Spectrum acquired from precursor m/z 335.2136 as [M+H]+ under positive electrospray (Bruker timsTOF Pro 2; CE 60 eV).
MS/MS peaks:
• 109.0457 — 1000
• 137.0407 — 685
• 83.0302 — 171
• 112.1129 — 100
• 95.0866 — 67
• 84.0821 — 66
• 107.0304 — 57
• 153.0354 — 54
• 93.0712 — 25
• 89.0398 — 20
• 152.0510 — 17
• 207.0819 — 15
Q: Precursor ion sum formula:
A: C19H28FN2O2+
Q: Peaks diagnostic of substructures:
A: 109.0457 = fluorobenzyl, 84.0821 = tetrahydropyridinium (piperidine type)
Q: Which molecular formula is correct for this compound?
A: C19H27FN2O2
Q: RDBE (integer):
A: 7
Q: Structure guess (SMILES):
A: CC(N)C1CCCCN1C(=O)c1ccc(F)c(COCC2CC2)c1
